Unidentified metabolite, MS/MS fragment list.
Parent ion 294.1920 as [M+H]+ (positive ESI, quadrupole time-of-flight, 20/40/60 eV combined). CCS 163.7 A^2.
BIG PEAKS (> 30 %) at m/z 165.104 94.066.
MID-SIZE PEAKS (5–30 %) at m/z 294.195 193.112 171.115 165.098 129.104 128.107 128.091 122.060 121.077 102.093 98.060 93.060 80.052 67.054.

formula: C14H23N5O2
smiles: O=C(NCCN1CCCOCC1)C1CCc2[nH]nnc2C1
name: N-[2-(1,4-oxazepan-4-yl)ethyl]-4,5,6,7-tetrahydro-1H-1,2,3-benzotriazole-5-carboxamide
